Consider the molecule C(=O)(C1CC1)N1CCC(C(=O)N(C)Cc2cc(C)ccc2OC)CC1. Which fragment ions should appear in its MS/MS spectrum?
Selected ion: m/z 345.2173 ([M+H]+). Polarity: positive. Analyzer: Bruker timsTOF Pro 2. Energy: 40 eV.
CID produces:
105.0707  100%, 135.0813  75%, 79.0544  10%, 107.0864  10%, 77.0388  7%, 103.0551  7%, 112.0763  5%, 91.0546  2%
Collision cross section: 184.6
